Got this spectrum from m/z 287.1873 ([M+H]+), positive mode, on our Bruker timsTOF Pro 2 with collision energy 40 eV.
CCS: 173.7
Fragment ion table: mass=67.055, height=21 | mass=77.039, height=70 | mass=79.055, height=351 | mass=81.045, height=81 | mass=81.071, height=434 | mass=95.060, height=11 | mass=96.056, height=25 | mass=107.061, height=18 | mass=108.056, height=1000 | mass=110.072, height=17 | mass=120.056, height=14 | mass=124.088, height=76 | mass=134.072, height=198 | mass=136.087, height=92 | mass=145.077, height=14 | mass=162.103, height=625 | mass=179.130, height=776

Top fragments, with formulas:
179.130 C9H15N4+, 162.103 C9H12N3+, 108.056 C5H6N3+, 81.071 C6H9+, 79.055 C6H7+
If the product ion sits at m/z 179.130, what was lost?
C7H8O
From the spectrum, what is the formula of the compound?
C16H22N4O
Predicted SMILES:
O=C(NC1CCN(c2cccnn2)CC1)C1CC1C1CC1
